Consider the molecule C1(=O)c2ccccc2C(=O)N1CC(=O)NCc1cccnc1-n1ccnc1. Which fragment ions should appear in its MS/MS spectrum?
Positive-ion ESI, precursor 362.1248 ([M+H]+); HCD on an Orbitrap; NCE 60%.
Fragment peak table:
158.0710:100 160.0390:88 131.0601:80 108.0441:41 80.0492:17 157.0632:14 104.0491:13 117.0444:13 133.0281:11 135.0550:10 130.0284:9 118.0522:7 122.0597:7 170.0711:7 197.0820:5 175.0978:4
